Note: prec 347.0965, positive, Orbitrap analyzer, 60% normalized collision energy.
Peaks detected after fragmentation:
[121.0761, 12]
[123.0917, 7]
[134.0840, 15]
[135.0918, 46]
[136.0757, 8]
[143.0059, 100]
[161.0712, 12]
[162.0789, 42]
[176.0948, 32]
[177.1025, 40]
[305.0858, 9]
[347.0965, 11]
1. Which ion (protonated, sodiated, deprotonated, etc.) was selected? [M+H]+
2. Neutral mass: 346.0884
3. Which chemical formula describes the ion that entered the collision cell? C18H17ClFN2O2+
4. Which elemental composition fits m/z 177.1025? C10H13N2O+
5. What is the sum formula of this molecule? C18H16ClFN2O2
6. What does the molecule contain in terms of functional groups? amide, lactam, benzene ring, aryl fluoride, aryl chloride
7. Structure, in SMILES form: CN1C(=O)CCc2cc(NC(=O)Cc3c(F)cccc3Cl)ccc21
8. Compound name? 2-(2-CHLORO-6-FLUOROPHENYL)-N-(1-METHYL-2-OXO-1,2,3,4-TETRAHYDROQUINOLIN-6-YL)ACETAMIDE
